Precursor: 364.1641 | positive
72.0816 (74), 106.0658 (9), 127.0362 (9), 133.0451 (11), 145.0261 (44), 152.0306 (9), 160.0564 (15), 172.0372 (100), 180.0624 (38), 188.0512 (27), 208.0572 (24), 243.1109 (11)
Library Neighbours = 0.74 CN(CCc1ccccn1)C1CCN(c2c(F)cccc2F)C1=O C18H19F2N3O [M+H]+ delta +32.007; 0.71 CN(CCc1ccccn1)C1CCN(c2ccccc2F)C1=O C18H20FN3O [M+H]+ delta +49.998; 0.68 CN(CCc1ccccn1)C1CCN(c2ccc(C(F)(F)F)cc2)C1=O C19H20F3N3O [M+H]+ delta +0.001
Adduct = [M+H]+
Formula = C19H20F3N3O
Smiles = CN(CCc1ccccn1)C1CCN(c2ccccc2C(F)(F)F)C1=O
Instrument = Bruker timsTOF Pro 2
Collision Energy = 60 eV
Ccs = 177.7
